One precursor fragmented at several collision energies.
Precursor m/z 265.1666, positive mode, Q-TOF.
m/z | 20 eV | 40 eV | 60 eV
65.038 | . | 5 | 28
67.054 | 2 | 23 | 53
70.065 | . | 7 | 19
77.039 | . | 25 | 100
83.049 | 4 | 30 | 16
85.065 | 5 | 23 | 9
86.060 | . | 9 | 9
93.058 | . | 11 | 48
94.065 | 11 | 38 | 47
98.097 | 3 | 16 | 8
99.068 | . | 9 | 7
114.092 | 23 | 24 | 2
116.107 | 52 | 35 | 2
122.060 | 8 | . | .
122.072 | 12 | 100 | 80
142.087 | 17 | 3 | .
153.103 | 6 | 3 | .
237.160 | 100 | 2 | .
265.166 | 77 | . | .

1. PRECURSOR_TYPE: [M+H]+
2. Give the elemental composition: C13H20N4O2
3. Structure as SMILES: CN(CC1CCCO1)C(=O)C1CCc2[nH]nnc2C1
